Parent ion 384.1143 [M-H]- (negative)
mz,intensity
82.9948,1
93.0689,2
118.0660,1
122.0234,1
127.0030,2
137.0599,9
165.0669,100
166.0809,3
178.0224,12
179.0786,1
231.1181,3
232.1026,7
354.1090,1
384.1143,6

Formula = C18H19N5O3S
Fragments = 165.0669 C8H9N2O2-
Smiles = C#CCCC1(CCC(=O)N2CCOCC2c2nc(-c3cccs3)no2)N=N1
Instrument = Bruker timsTOF Pro 2
Collision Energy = 20 eV
Ccs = 188.8
